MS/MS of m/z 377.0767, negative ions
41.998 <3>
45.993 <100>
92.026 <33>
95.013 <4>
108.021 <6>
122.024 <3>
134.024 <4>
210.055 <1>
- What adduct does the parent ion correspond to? [M-H]-
- Formula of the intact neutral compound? C20H14N2O6
- Which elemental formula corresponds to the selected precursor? C20H13N2O6-
- Annotate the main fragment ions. 134.024 C7H4NO2-, 92.026 C6H4O-, 45.993 NO2-, 41.998 CNO-
- Class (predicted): Benzene and substituted derivatives / Anilides
- Deduced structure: O=C(Nc1ccc(Oc2ccccc2)cc1)c1cccc([N+](=O)[O-])c1C(=O)O
- MS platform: Orbitrap ID-X
- Collision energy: NCE 60%
